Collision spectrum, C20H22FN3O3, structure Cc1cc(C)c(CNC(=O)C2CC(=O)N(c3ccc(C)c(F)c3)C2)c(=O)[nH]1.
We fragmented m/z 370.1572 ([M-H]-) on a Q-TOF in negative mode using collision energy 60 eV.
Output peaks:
peak,mz,abundance,annotation
1,70.0305,16,C3H4NO-
2,98.0250,100,C4H4NO2-
3,122.0609,7,C7H8NO-
4,124.0558,8,C7H7FN-
